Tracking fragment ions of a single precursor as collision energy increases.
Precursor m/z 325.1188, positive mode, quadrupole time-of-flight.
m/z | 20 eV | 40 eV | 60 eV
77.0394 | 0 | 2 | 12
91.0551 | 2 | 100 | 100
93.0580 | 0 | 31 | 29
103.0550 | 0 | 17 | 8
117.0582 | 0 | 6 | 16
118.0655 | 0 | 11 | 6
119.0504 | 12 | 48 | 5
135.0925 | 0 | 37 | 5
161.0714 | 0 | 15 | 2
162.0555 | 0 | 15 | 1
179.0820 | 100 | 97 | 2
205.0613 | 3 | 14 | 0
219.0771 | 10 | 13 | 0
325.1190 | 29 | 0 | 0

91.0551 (C7H7+) becomes the base peak at high energy, while 179.0820 (C9H11N2O2+) holds that role at low energy.
Question: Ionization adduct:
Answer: [M+H]+
Question: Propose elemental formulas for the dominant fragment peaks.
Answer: 219.0771 C11H11N2O3+; 205.0613 C10H9N2O3+; 179.0820 C9H11N2O2+; 162.0555 C9H8NO2+; 161.0714 C9H9N2O+; 135.0925 C8H11N2+; 119.0504 C8H7O+; 118.0655 C8H8N+
Question: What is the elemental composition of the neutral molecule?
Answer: C18H16N2O4
Question: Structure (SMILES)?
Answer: O=C(Nc1cccc(N2CCOC2=O)c1)C1Cc2ccccc2O1
